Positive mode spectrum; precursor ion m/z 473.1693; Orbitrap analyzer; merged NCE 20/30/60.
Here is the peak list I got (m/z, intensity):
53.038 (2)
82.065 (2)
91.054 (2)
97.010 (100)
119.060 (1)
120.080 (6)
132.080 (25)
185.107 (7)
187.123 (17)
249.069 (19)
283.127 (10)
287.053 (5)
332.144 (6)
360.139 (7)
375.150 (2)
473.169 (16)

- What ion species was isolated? [M+H]+
- Molecule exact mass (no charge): 472.1603
- Which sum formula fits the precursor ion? C23H29N4O3S2+
- Determine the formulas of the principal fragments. 249.069 C12H13N2O2S+, 187.123 C12H15N2+, 97.010 C5H5S+
- What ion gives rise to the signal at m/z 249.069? C12H13N2O2S+
- Identify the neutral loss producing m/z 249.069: C11H16N2OS
- What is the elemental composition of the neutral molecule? C23H28N4O3S2
- How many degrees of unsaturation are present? 12
- Substructures: amide; sulfonamide; benzene ring; piperidine; thiophene; pyrazole
- Top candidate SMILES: Cc1ccc(-n2nc(C)c(S(=O)(=O)N3CCC(C(=O)NCc4cccs4)CC3)c2C)cc1
